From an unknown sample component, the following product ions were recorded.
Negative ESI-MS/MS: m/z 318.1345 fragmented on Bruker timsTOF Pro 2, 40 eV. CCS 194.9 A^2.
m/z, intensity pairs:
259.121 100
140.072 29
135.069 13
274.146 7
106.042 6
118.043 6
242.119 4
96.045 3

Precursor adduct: [M-H]-
Neutral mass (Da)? 319.1420
Fragment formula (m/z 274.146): C16H20NO3-
Formula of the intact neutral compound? C17H21NO5
What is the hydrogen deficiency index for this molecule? 8
Assigned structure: COc1cc(C(=O)O)ccc1CCNC(=O)C1CC2CCC1O2
